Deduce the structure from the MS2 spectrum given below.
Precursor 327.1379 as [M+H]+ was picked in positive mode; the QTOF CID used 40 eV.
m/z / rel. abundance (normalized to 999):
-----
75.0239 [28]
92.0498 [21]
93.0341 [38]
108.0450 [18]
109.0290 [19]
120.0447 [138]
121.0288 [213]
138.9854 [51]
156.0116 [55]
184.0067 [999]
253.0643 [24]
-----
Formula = C15H22N2O4S
Name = 4-[3-(2-methylpropoxy)pyrrolidine-1-carbonyl]benzene-1-sulfonamide
Smiles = CC(C)COC1CCN(C(=O)c2ccc(S(N)(=O)=O)cc2)C1
